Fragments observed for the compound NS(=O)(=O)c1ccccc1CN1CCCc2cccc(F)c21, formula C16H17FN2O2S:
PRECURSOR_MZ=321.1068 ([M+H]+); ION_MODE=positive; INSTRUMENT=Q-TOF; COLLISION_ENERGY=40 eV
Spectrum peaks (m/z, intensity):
s, over 30%: 150.0725 [C9H9FN+], 151.0799
m, 5 to 30%: 134.0067, 212.0879 [C14H11FN+]
w, up to 5%: 136.0566 [C8H7FN+], 165.0710, 205.0896, 220.1131
